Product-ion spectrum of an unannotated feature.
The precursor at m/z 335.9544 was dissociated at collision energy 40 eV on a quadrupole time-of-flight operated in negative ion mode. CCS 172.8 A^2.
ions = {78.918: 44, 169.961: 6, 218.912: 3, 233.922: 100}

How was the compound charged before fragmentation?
[M-H]-
Best-fit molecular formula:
C10H12BrNO5S
What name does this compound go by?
3-(3-bromobenzenesulfonamido)-2-hydroxy-2-methylpropanoic acid
Elucidated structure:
CC(O)(CNS(=O)(=O)c1cccc(Br)c1)C(=O)O
